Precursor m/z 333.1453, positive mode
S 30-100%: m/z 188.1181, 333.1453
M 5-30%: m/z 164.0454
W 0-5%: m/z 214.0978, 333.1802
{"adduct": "[M+H]+", "formula": "C18H16N6O", "groups": "amide; benzene ring; pyridine; pyrazole", "smiles": "Cc1cc(C)n(-c2ccc(NC(=O)c3[nH]nc4ncccc34)cc2)n1", "instrument": "Orbitrap ID-X", "collision_energy": "NCE 20%"}
